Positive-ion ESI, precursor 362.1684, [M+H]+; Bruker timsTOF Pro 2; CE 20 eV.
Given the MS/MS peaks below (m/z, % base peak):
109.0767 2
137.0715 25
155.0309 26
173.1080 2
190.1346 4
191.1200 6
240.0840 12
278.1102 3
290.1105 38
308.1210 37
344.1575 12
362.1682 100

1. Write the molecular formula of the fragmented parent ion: C19H22F2N3O2+
2. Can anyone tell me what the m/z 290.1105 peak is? C15H14F2N3O+
3. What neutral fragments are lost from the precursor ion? H2O (water) to 344.1575
4. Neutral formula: C19H21F2N3O2
5. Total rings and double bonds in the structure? 10
6. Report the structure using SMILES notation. Cc1ccc(F)c(C(=O)NC2CCOC2c2ccnn2CC2CC2)c1F
7. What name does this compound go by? rac-N-[(2R,3R)-2-[1-(cyclopropylmethyl)-1H-pyrazol-5-yl]oxolan-3-yl]-2,6-difluoro-3-methylbenzamide
